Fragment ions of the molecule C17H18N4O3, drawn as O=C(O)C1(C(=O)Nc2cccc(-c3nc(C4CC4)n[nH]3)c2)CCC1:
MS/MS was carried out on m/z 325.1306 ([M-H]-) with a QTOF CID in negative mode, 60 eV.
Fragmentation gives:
117.045 16
157.042 10
171.081 10
198.090 35
199.098 100 C11H11N4-
225.076 29 C12H9N4O-
251.094 10 C14H11N4O-
253.106 14
Collision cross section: 203.4
